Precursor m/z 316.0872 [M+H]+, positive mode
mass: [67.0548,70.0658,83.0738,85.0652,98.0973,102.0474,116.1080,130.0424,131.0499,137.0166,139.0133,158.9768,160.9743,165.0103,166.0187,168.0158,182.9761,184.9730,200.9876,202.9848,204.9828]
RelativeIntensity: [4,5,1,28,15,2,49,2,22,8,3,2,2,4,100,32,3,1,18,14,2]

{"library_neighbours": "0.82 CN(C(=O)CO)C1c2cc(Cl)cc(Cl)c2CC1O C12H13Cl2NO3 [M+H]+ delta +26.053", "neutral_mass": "315.0793", "formula": "C15H19Cl2NO2", "groups": "alcohol, tertiary amine, benzene ring, aryl chloride", "smiles": "CN(CC1CCCO1)C1c2cc(Cl)cc(Cl)c2CC1O", "instrument": "Bruker timsTOF Pro 2", "collision_energy": "40 eV", "ccs": "167.3"}
